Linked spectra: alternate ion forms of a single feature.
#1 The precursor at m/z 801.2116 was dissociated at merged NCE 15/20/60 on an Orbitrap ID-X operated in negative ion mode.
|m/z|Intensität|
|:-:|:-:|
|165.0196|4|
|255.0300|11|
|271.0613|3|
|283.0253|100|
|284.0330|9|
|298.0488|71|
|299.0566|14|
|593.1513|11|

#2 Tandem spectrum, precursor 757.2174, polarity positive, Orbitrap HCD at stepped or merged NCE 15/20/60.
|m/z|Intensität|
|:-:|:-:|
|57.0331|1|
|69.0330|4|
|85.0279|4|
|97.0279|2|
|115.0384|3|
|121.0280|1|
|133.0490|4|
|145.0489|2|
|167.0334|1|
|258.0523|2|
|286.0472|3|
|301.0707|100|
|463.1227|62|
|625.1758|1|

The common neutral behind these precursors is 756.2134 from 801.2116 as [M+HCOO]-; 756.2101 from 757.2174 as [M+H]+.
1. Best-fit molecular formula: C33H40O20
2. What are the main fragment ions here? from the [M+HCOO]- precursor, 593.1513 C27H29O15-; 299.0566 C16H11O6-; 298.0488 C16H10O6-
3. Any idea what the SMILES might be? COc1cc(O)c2c(=O)c(OC3OC(CO)C(O)C(O)C3OC3OCC(O)(CO)C3O)c(-c3ccc(OC4OC(CO)C(O)C(O)C4O)cc3)oc2c1
4. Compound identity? Complanatoside b
5. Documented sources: Astragalus complanatus
